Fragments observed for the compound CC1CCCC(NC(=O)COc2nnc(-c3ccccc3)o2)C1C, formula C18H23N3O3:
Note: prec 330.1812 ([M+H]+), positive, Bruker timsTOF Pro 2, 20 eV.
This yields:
MAJOR | 220.0722 [C10H10N3O3+]
MODERATE | 69.0703 [C5H9+],111.1174 [C8H15+],131.0611 [C8H7N2+],175.0507 [C9H7N2O2+],176.0822 [C9H10N3O+],330.1812 [C18H24N3O3+]
MINOR | 148.0873
